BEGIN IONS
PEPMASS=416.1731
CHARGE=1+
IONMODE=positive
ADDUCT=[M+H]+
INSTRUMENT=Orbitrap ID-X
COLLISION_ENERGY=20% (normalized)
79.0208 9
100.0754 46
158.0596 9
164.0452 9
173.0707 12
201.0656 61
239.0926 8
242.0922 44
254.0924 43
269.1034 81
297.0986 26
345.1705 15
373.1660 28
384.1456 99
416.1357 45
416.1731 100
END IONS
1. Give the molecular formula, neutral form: C23H21N5O3
2. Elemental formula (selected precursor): C23H22N5O3+
3. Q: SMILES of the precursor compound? COCc1cc2nn(CC(=O)N3CCc4ccccc43)c(=O)n2c(-c2ccccc2)n1
